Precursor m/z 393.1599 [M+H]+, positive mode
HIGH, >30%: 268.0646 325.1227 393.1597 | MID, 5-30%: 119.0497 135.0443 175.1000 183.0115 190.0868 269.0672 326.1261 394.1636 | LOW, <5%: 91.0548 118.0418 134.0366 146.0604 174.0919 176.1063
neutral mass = 392.1518
formula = C18H24N4O4S
fragments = 325.1227 C15H21N2O4S+; 268.0646 C12H14NO4S+; 183.0115 C8H7O3S+; 119.0497 C8H7O+; 91.0548 C7H7+
smiles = N1(S(=O)(=O)c2ccc(C)c(C(=O)NCCCn3ccnc3)c2)CCOCC1
name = N-[3-(1H-imidazol-1-yl)propyl]-2-methyl-5-(morpholine-4-sulfonyl)benzamide
instrument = Bruker timsTOF Pro 2
collision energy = 20/40/60 eV combined
ccs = 187.3
